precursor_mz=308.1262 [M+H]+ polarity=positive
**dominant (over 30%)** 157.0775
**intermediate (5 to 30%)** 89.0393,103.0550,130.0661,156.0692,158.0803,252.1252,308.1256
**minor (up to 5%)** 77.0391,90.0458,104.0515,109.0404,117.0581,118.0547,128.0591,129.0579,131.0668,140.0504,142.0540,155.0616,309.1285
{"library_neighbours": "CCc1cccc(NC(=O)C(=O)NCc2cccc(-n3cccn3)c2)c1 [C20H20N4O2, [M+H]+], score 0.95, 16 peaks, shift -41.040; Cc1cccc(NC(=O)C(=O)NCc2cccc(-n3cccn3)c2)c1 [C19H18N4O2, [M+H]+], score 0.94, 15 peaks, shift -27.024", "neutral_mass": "307.1182", "candidate_formulas": "C15H13N7O (+2.5 ppm), C15H21N3S2 (+4.0 ppm), C19H17NO3 (-6.3 ppm), C11H19ClFN5O2 (-7.2 ppm); 40 CHNOPSFCl formulas within 10 ppm", "formula": "C15H13N7O", "groups": "benzene ring, pyrazole", "smiles": "c12cnn(C)c1nnn(Cc1cccc(-n3cccn3)c1)c2=O", "name": "7-methyl-3-{[3-(1H-pyrazol-1-yl)phenyl]methyl}-3H,4H,7H-pyrazolo[3,4-d][1,2,3]triazin-4-one", "instrument": "Bruker timsTOF Pro 2", "collision_energy": "20/40/60 eV combined", "ccs": "170.9"}
